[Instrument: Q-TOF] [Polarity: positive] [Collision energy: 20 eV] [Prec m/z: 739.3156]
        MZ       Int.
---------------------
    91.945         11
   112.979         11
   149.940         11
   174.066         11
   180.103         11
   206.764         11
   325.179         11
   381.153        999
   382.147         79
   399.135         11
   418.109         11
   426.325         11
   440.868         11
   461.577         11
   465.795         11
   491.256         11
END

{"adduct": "[2M+Na]+", "formula": "C18H22N4O4", "smiles": "Cn1cnnc1CC1(O)CCCN(C(=O)c2ccc3c(c2)OCCO3)C1"}
